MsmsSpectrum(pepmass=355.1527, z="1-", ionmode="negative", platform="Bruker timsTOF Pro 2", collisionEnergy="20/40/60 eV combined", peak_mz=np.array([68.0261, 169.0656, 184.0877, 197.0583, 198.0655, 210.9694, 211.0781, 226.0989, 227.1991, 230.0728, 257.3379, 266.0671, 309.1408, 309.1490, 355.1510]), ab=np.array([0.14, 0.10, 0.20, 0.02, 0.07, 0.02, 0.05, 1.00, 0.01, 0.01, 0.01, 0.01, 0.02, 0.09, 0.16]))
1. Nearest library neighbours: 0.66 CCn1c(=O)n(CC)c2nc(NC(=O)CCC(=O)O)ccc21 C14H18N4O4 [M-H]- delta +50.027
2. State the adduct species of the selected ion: [M+HCOO]-
3. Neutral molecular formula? C16H18N6O
4. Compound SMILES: Cc1nc2ccccc2nc1N1CCC(O)(Cn2ccnn2)C1
